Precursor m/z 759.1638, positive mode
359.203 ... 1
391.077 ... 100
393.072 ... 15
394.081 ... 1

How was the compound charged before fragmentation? [2M+Na]+. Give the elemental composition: C16H20N2O4S2. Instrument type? Bruker timsTOF Pro 2. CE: 20 eV. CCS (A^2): 266.4.
